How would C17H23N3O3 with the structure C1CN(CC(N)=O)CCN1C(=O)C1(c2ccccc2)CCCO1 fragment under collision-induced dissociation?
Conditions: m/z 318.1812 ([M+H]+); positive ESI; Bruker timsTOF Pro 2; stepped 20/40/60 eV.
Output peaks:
77.0393 | 114 / 105.0343 | 553 / 144.1140 | 32 / 147.0818 | 1000 / 318.1816 | 165
